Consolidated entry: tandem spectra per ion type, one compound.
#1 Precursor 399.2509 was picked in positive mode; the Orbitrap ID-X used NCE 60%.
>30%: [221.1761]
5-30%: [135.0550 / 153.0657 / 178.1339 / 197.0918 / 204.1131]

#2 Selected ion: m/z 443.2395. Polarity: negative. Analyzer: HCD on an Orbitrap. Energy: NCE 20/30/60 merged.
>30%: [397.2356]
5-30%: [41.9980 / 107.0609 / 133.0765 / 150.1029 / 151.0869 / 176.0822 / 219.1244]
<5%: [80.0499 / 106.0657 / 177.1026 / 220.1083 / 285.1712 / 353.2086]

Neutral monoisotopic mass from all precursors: 398.2436 from 399.2509 as [M+H]+, 398.2413 from 443.2395 as [M+HCOO]-.
- what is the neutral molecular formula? C21H30N6O2
- Major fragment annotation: from the [M+H]+ precursor, 221.1761 C12H21N4+; 204.1131 C11H14N3O+; 178.1339 C10H16N3+; 153.0657 C7H9N2O2+; 135.0550 C7H7N2O+
- What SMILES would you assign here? Cc1cc(N2CCN(C(=O)c3n[nH]c4c3CC(C)OC4C)CC2)nc(C(C)C)n1
